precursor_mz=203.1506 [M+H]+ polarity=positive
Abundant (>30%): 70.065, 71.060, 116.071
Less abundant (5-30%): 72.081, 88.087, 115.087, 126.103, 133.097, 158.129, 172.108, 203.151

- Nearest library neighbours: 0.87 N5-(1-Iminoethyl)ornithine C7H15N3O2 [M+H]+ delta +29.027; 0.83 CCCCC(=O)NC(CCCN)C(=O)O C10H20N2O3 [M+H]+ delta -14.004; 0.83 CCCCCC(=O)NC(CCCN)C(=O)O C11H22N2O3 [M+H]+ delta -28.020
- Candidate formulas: C8H18N4O2 (+1.7 ppm)
- What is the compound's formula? C8H18N4O2
- Write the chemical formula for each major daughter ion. 172.108 C7H14N3O2+; 158.129 C7H16N3O+; 133.097 C5H13N2O2+; 116.071 C5H10NO2+; 115.087 C5H11N2O+; 88.087 C3H10N3+; 71.060 C3H7N2+; 70.065 C4H8N+
- Neutral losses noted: CH5N (methylamine) to 172.108
- What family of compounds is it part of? Organic acids and derivatives > Carboxylic acids and derivatives > Amino acids, peptides, and analogues
- Elucidated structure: CN=C(NC)NCCCC(N)C(=O)O
- Assigned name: Symmetric dimethylarginine
- Which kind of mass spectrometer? Orbitrap ID-X
- CE: NCE 30
